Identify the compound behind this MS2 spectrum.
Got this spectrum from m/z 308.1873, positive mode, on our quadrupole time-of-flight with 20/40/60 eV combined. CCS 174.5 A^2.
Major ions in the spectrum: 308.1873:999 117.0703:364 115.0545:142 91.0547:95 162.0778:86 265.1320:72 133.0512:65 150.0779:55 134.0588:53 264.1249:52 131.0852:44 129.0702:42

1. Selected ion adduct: [M+H]+
2. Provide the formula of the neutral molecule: C18H21N5
3. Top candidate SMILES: CC(C)C1c2ccccc2CCN1c1ncnc2c1cnn2C
